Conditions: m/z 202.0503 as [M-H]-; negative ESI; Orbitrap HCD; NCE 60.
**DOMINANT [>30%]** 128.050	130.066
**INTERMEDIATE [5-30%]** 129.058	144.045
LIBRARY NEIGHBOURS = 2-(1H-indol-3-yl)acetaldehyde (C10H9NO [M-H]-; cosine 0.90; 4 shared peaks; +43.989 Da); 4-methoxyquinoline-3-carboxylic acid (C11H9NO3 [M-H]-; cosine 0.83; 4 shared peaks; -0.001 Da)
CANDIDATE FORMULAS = C6H10ClN5O (+0.9 ppm), C5H10N5O2P (+1.8 ppm), C9H11F2NS (-2.2 ppm), C6H9F4NO2 (+3.1 ppm), C11H9NO3 (-3.3 ppm)
FORMULA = C11H9NO3
FRAGMENTS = 130.066 C9H8N-, 129.058 C9H7N-, 128.050 C9H6N-
SMILES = COc1cnc2ccccc2c1C(=O)O
